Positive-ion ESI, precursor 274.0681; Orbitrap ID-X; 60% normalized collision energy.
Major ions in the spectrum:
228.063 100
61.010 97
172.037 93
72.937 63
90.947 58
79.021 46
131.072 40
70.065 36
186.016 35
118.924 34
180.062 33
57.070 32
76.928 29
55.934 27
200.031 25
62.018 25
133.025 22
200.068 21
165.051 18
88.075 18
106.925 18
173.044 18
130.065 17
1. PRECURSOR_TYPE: [M+H]+
2. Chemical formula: C12H10F3NO3
